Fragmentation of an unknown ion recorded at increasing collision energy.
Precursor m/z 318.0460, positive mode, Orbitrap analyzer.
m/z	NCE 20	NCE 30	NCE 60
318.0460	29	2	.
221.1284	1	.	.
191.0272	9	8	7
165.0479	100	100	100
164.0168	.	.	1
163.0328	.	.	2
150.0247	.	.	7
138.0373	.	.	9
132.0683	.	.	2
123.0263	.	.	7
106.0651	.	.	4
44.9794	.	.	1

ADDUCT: [M+H]+
FORMULA: C15H12ClN3OS
SMILES: Cc1cccc2sc(NC(=O)Nc3ccc(Cl)cc3)nc12
